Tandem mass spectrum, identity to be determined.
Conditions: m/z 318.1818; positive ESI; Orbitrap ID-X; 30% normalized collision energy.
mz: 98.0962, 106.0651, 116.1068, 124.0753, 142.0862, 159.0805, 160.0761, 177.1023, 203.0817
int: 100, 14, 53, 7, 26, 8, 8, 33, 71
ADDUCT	[M+H]+
FORMULA	C17H23N3O3
SMILES	CC1(O)CCCN(C(=O)NC2CCN(c3ccccc3)C2=O)C1
